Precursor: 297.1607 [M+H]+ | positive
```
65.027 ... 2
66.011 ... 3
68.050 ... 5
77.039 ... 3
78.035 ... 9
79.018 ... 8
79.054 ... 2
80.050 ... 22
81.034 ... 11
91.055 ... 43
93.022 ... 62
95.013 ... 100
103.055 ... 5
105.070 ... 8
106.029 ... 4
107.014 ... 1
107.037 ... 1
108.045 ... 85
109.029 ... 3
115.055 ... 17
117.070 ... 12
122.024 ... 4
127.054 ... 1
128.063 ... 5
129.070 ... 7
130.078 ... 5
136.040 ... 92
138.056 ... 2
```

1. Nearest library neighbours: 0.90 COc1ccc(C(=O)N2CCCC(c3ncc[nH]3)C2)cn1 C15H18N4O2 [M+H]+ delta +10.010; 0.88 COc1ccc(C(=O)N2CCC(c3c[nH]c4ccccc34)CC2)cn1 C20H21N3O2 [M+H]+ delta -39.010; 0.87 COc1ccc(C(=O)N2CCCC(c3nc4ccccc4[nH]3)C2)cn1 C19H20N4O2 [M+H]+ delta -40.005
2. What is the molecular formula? C18H20N2O2
3. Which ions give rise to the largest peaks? 136.040 C7H6NO2+; 108.045 C6H6NO+; 93.022 C5H3NO+; 91.055 C7H7+; 80.050 C5H6N+
4. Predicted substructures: amide; methoxy; benzene ring; pyridine; piperidine
5. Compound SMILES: COc1ccc(C(=O)N2CCC(c3ccccc3)CC2)cn1
6. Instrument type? Bruker timsTOF Pro 2
7. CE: 60 eV
8. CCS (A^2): 176.4
